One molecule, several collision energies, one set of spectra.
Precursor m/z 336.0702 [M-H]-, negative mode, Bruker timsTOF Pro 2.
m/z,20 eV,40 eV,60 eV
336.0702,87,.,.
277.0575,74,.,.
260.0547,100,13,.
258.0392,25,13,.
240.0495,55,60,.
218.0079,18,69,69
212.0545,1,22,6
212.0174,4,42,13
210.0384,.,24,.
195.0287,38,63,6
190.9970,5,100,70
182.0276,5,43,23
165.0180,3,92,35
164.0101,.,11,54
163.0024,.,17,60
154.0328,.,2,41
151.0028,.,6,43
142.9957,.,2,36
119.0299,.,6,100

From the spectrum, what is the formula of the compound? C16H16FNO4S
2D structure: COCc1c(C(=O)N2CCCC2C(=O)O)sc2cccc(F)c12
